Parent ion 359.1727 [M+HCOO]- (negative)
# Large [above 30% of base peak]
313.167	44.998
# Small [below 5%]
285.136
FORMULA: C17H22N4O2
PRECURSOR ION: C18H23N4O4-
SMILES: CCOc1ncccc1CNC(=O)C1CCc2nc(C)[nH]c2C1
INSTRUMENT: Orbitrap ID-X
COLLISION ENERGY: NCE 20
